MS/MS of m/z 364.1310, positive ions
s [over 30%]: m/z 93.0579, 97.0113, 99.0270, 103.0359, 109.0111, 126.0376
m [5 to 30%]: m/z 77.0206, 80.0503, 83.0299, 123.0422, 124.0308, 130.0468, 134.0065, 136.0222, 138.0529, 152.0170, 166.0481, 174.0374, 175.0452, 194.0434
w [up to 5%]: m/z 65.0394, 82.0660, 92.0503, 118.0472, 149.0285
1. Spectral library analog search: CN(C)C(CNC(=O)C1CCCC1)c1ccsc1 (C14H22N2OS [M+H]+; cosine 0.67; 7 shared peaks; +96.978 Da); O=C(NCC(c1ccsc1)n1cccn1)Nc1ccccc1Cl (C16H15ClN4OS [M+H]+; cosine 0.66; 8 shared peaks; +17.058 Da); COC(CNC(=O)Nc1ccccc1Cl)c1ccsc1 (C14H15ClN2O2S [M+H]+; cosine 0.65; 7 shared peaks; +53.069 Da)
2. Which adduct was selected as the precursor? [M+H]+
3. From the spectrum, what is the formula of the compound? C15H20F3N3O2S
4. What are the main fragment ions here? 175.0452 C10H9NS+, 174.0374 C10H8NS+, 166.0481 C6H7F3NO+, 130.0468 C6H6F2N+, 126.0376 C6H8NS+, 123.0422 C5H6F3+, 109.0111 C6H5S+, 103.0359 C5H5F2+
5. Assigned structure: CN(C)C(CNC(=O)C1CCC(C(F)(F)F)NC1=O)c1ccsc1
6. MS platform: Bruker timsTOF Pro 2
7. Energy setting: 60 eV
8. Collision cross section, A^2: 178.5
